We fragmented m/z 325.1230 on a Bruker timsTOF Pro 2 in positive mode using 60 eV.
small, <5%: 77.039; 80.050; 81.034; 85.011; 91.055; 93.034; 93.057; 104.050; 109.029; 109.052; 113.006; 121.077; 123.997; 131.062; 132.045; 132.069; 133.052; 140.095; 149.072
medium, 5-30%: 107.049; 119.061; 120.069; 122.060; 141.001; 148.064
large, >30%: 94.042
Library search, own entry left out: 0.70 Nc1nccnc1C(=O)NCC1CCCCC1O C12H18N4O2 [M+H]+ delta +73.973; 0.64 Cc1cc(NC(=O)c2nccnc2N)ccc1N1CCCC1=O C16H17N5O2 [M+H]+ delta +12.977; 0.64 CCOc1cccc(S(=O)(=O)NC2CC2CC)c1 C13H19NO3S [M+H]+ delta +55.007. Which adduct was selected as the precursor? [M+H]+. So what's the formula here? C15H20N2O4S. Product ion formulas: 141.001 C6H5O2S+; 122.060 C7H8NO+; 94.042 C6H6O+. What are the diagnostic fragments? 77.039 = phenyl. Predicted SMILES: c1cc(OCC)ccc1S(=O)(=O)Cc1noc(C(C)(C)C)n1.
